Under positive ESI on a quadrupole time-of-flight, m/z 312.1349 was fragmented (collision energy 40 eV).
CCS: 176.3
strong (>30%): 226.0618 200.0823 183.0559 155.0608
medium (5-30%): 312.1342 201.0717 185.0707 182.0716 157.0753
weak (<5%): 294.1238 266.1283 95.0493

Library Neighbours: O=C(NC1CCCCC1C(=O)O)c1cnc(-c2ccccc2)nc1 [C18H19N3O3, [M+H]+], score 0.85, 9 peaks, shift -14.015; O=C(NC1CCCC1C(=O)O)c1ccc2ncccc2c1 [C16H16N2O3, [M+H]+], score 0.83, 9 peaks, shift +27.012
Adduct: [M+H]+
Formula: C17H17N3O3
Precursor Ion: C17H18N3O3+
Groups: carboxylic acid, amide, pyridine
Smiles: O=C(NC1CCCC1C(=O)O)c1ccc(-c2ccccn2)nc1
